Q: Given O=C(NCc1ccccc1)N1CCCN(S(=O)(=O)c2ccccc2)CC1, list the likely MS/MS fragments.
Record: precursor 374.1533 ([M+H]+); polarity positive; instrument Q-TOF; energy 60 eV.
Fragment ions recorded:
184.043;0.08  141.001;0.21  99.092;1.00  91.055;0.47  85.076;0.16  77.039;0.77  70.065;0.21  68.050;0.19
CCS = 183.1
